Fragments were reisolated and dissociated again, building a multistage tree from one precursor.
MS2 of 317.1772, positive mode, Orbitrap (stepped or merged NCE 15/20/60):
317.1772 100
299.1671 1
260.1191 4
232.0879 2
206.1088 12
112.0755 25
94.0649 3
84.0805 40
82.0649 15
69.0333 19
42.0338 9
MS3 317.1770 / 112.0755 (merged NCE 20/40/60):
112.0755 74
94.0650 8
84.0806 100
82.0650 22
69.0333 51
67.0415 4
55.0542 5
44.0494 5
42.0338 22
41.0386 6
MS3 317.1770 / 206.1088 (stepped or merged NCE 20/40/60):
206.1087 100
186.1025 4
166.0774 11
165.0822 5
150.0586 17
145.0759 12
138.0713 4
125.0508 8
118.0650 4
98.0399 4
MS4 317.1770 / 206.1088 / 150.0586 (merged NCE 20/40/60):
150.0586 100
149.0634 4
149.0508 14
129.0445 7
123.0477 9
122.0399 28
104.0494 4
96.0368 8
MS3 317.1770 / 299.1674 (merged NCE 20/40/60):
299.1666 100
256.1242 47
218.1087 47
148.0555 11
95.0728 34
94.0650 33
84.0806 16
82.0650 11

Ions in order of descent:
C17H22FN4O+, minus C11H12FN3 gives C6H10NO+
C17H22FN4O+, minus C6H9NO gives C11H13FN3+
C17H22FN4O+, minus H2O gives C17H20FN4+
Question: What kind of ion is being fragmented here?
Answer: [M+H]+
Question: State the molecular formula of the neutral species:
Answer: C17H21FN4O
Question: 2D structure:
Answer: Cc1cc(C)n(-c2ccc(NC(=O)C3CCN(C)C3)cc2F)n1
